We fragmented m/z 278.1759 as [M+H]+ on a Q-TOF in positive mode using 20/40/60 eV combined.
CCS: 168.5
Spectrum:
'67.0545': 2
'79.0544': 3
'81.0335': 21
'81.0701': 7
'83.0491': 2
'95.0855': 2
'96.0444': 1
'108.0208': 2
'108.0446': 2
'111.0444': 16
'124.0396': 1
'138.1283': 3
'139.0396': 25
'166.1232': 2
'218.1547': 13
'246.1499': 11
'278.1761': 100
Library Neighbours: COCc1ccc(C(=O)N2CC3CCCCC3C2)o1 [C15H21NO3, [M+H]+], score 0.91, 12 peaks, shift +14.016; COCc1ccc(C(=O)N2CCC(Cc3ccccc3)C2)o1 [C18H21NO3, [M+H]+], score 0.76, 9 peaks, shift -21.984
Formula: C16H23NO3
Neutral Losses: CH4O (methanol) to 246.1499
Name: 2-[5-(methoxymethyl)furan-2-carbonyl]-2-azaspiro[4.5]decane
Smiles: COCc1ccc(C(=O)N2CCC3(CCCCC3)C2)o1
